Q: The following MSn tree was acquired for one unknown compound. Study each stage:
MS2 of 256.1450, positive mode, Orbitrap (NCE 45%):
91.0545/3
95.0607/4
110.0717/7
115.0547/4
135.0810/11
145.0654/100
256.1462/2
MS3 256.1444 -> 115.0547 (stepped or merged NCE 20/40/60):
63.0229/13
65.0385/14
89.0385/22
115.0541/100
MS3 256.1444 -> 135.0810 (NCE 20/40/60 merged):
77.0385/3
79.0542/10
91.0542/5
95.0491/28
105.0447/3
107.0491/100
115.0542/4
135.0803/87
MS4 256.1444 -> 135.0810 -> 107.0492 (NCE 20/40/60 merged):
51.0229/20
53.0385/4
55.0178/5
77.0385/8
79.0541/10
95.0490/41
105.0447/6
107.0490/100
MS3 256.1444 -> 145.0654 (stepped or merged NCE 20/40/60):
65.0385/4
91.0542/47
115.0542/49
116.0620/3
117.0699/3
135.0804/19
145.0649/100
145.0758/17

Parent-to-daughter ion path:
C15H18N3O+ -(C6H11N3O)-> C9H7+
C15H18N3O+ -(C5H9N3)-> C10H9O+
adduct: [M+H]+
formula: C15H17N3O
smiles: c1(C)[nH]nc(C)c1NC(=O)c1ccc2c(c1)CCC2
